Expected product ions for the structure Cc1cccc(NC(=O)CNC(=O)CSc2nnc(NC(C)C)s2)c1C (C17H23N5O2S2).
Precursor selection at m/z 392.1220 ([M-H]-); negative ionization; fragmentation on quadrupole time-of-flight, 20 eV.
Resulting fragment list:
mz: [170.003,173.009,194.065,197.050,202.099,203.083,215.084,249.071,250.079,251.087,291.093,318.140,333.048,358.136,392.123]
rel: [3,10,36,21,10,4,9,13,17,19,13,100,8,10,20]
Ion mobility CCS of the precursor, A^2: 196.8
